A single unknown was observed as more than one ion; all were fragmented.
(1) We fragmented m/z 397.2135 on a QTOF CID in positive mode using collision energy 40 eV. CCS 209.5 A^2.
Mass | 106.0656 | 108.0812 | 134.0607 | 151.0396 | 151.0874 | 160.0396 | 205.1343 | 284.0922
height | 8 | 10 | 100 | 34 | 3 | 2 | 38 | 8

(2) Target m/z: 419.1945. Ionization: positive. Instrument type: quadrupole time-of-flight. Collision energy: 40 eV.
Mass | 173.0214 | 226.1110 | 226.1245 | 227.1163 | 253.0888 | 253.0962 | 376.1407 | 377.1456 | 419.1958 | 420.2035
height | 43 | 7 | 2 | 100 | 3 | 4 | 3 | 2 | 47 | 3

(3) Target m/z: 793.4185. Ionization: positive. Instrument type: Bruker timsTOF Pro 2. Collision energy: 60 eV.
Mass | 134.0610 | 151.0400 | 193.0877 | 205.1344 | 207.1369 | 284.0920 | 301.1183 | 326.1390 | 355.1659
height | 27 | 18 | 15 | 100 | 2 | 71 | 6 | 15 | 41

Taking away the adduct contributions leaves 396.2062 from 397.2135 as [M+H]+; 396.2053 from 419.1945 as [M+Na]+; 396.2056 from 793.4185 as [2M+H]+.
- Proposed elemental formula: C23H28N2O4
- Assigned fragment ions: from the [M+Na]+ precursor, 253.0962 C15H13N2O2+, 227.1163 C12H16N2NaO+, 173.0214 C8H6NaO3+
- Candidate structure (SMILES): COc1ccc(C(=O)Nc2cc(C(=O)NCC3CC3)ccc2C)c(OC(C)C)c1
- Name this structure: N-{5-[(cyclopropylmethyl)carbamoyl]-2-methylphenyl}-4-methoxy-2-(propan-2-yloxy)benzamide
